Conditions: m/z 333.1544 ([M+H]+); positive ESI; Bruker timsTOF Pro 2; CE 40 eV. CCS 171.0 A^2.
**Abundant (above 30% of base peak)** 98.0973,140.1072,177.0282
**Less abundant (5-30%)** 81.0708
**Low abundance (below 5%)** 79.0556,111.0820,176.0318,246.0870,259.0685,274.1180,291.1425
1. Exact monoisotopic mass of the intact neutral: 332.1460
2. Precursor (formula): C14H20F3N4O2+
3. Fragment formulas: 177.0282 C6H4F3N2O+; 140.1072 C8H14NO+; 98.0973 C6H12N+
4. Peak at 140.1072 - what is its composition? C8H14NO+
5. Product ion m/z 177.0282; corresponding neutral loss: C8H16N2O
6. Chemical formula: C14H19F3N4O2
7. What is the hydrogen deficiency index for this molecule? 6
8. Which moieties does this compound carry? amide, pyrazole, trifluoromethyl
9. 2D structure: c1(C(=O)NC2CCCN(C(C)=O)CC2)cc(C(F)(F)F)n(C)n1
